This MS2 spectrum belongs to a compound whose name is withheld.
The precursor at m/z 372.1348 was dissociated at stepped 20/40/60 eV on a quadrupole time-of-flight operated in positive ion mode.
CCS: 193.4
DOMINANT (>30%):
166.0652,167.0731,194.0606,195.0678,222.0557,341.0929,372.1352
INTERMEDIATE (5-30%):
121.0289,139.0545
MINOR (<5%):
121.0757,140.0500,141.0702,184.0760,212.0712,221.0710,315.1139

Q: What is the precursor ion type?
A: [M+H]+
Q: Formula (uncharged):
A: C22H17N3O3
Q: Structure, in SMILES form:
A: CNC(=O)c1ccc(NC(=O)c2cc(-c3ccco3)nc3ccccc23)cc1
